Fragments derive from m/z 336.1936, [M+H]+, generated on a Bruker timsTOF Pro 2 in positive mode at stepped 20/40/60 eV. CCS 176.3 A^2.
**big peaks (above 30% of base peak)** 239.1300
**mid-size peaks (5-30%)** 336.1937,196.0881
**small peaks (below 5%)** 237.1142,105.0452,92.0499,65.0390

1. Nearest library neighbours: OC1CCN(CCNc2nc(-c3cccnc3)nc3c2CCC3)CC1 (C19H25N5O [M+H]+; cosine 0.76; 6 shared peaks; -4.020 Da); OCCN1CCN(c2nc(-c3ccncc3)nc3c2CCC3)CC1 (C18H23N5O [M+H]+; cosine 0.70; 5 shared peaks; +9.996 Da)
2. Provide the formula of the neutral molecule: C18H21N7
3. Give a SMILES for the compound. CCc1nncn1CCNc1nc(-c2cccnc2)nc2c1CCC2
